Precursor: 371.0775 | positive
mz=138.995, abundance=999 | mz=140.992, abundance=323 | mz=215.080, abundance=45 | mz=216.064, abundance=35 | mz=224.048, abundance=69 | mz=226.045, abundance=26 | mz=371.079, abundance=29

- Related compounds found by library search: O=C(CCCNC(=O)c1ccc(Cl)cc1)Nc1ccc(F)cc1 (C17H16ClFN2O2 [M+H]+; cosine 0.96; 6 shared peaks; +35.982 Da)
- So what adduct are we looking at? [M+H]+
- What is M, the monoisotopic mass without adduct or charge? 370.0696
- Elemental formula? C17H14ClF3N2O2
- Any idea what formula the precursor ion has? C17H15ClF3N2O2+
- Fragmentation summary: 224.048 C11H11ClNO2+; 216.064 C10H9F3NO+; 138.995 C7H4ClO+
- Calc. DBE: 10
- In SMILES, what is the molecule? O=C(CCCNC(=O)c1ccc(Cl)cc1)Nc1ccc(F)c(F)c1F
- Which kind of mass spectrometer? Bruker timsTOF Pro 2
- Collision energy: 20 eV
- CCS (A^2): 186.7
